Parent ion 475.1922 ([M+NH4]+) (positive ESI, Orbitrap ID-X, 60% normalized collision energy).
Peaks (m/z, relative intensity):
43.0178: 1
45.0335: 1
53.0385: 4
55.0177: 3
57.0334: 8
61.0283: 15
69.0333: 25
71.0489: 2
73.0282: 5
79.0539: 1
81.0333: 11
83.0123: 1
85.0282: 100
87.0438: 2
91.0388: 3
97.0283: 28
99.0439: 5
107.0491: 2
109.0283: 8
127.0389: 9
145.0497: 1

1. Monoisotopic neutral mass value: 457.1584
2. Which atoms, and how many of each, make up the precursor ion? C20H31N2O11+
3. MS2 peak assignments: 97.0283 C5H5O2+, 85.0282 C4H5O2+, 69.0333 C4H5O+
4. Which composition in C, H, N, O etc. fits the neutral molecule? C20H27NO11
5. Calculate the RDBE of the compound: 8
6. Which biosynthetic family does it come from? Amino acids and Peptides / Amino acid glycosides / Cyanogenic glycosides
7. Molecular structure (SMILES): N#CC(OC1OC(COC2OC(CO)C(O)C(O)C2O)C(O)C(O)C1O)c1ccccc1
